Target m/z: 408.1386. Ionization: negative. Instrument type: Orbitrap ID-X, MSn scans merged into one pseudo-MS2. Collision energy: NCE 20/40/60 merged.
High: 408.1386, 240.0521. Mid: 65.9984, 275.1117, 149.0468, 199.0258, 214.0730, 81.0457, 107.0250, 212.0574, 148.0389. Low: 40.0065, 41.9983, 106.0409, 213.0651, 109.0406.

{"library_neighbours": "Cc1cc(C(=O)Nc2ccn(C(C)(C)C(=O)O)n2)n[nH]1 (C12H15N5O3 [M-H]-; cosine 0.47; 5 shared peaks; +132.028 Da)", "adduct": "[M-H]-", "candidate_formulas": "C14H19N9O6 (+0.1 ppm), C17H26F3N3OS2 (-2.6 ppm), C17H18F3N7O2 (-3.7 ppm); 74 CHNOPSFCl formulas within 5 ppm", "formula": "C17H18F3N7O2", "smiles": "Cc1c(C(=O)N2CCN(CC(F)(F)F)CC2)cnn1-c1nn2cccc2c(=O)[nH]1"}
